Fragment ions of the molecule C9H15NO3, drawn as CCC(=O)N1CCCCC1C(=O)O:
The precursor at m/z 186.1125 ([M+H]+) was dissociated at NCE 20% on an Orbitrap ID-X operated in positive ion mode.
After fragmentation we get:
[57.033,5] [C3H5O+] | [84.080,34] [C5H10N+] | [130.086,100] [C6H12NO2+] | [140.107,13] [C8H14NO+] | [186.112,2] [C9H16NO3+]
